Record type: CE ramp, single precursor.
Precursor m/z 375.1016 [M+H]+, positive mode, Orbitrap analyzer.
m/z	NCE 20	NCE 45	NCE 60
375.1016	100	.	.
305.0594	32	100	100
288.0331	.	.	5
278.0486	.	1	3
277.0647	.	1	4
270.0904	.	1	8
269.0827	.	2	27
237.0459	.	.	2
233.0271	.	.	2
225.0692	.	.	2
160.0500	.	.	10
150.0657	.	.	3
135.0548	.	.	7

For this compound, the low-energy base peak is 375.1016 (C18H17ClFN4O2+) and the high-energy base peak is 305.0594 (C17H10ClN4+).
Which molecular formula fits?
C18H16ClFN4O2
SMILES:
Nc1cc2c(Nc3ccc(F)c(Cl)c3)ncnc2cc1OC1CCOC1
